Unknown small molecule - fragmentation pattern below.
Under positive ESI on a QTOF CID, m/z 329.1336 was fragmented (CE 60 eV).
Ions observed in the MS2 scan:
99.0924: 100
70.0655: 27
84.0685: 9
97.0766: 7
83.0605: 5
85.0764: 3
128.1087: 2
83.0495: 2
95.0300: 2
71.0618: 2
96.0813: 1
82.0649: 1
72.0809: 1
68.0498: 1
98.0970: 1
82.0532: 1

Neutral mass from [M+H]+: 329.1336 - 1.0073 = 328.1263 Da.
Entry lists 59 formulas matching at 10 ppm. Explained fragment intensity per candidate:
C13H15F3N6O +1.2 ppm, 100%
C12H22F2N2O4S -1.6 ppm, 100%
C15H21FN2O3S +1.9 ppm, 100%
C10H16F4N6O2 -2.3 ppm, 100%
C12H19F3N2O5 +5.2 ppm, 100%
Fragment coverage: C15H21FN2O3S equals C13H15F3N6O. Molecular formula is C15H21FN2O3S (+1.9 ppm, RDBE 6).
Fragment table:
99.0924 C5H11N2+, loss of C10H11FO3S
97.0766 C5H9N2+, loss of C10H13FO3S
85.0764 C4H9N2+, loss of C11H13FO3S
84.0685 C4H8N2+, loss of C11H14FO3S
83.0605 C4H7N2+, loss of C11H15FO3S
70.0655 C4H8N+, loss of C11H14FNO3S
Likely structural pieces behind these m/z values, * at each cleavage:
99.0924 *CN1CCN(*)CC1
97.0766 *CN1CCN(*)CC1
85.0764 *N1CCN(*)CC1
84.0685 *N1CCN(*)CC1
Structure: O=S(=O)(c1ccccc1F)N1CCN(CC2CCOC2)CC1 (C15H21FN2O3S).
